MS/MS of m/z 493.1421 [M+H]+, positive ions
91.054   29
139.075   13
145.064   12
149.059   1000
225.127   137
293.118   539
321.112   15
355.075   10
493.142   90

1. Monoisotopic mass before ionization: 492.1355
2. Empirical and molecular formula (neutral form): C26H24N2O6S
3. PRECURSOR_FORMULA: C26H25N2O6S+
4. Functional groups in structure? ester, lactam, ketone, methoxy, benzene ring, thiazole
5. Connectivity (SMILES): COC(=O)c1sc(N2C(=O)C(=O)C(=C(O)c3ccc(OC)c(C)c3)C2c2ccc(C)cc2)nc1C
6. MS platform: Orbitrap ID-X
7. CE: merged NCE 20/30/60
